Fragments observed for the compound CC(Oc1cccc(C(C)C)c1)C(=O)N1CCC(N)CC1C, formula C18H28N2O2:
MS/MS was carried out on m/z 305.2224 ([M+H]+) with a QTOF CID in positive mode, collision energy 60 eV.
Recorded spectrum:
big peaks: 91.0554 | mid-size peaks: 77.0397 / 79.0556 / 82.0665 / 93.0710 / 96.0817 / 103.0548 / 104.0622 / 115.0553 / 117.0703 / 119.0863 / 121.0658
CCS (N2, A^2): 179.2
